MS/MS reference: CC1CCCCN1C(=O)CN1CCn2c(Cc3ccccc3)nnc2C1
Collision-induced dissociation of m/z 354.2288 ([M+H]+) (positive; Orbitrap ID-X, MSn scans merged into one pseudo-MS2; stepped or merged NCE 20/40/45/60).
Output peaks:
s (>30%): m/z 354.2285 [C20H28N5O+] / 227.1292 [C13H15N4+] / 213.1135 [C12H13N4+] / 199.1229 / 214.1214
m (5-30%): m/z 91.0541 [C7H7+] / 190.0974 / 56.0493 [C3H6N+] / 197.1073 / 172.0869 [C10H10N3+] / 198.1152 / 144.0807 / 96.0806 [C6H10N+] / 171.0918 [C11H11N2+] / 182.0839 [C12H10N2+] / 186.1025 [C11H12N3+]
